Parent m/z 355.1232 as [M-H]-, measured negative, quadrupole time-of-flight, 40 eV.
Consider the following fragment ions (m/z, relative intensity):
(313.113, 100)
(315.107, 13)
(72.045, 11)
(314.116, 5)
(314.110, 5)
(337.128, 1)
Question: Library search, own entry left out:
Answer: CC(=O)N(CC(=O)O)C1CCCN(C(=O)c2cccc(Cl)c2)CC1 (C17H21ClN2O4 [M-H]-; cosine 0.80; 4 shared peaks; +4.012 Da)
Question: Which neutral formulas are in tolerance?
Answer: C17H22ClFN2O3 (+0.5 ppm), C9H19F2N8O3P (+5.3 ppm), C14H20N4O7 (-7.6 ppm); 79 CHNOPSFCl formulas within 10 ppm
Question: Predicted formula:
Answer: C17H22ClFN2O3
Question: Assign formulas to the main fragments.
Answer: 313.113 C15H19ClFN2O2-; 72.045 C3H6NO-
Question: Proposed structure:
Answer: CC(=O)N(CC(=O)O)C1CCCN(Cc2ccc(F)cc2Cl)CC1
